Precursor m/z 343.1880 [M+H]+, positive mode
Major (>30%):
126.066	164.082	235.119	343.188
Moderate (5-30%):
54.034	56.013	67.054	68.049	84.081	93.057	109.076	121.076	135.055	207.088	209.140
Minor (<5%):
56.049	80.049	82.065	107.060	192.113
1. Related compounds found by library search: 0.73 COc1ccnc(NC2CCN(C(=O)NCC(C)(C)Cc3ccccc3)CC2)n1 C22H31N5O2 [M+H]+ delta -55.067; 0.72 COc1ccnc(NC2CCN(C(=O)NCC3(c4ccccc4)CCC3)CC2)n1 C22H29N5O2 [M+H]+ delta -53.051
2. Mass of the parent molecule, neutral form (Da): 342.1804
3. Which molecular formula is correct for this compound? C17H22N6O2
4. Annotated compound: 4-(3-cyclopropyl-5-hydroxy-1H-1,2,4-triazol-1-yl)-N-[(pyridin-4-yl)methyl]piperidine-1-carboxamide
5. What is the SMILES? O=C(NCc1ccncc1)N1CCC(n2nc(C3CC3)[nH]c2=O)CC1
6. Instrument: Orbitrap ID-X, MSn scans merged into one pseudo-MS2
7. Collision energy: NCE 20/30/40/60 merged
